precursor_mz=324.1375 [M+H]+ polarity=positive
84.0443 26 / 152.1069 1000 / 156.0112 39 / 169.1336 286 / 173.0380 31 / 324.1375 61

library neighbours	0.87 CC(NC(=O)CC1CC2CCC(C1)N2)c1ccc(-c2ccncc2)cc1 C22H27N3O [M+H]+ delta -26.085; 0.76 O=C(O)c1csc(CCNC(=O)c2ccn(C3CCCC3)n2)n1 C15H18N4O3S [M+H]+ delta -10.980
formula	C15H21N3O3S
fragments	173.0380 C6H9N2O2S+; 169.1336 C9H17N2O+; 156.0112 C6H6NO2S+; 152.1069 C9H14NO+
smiles	O=C(NS(=O)(=O)Cc1ccccn1)C1CC1C1CCNCC1
instrument	Orbitrap ID-X
collision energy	20% (normalized)
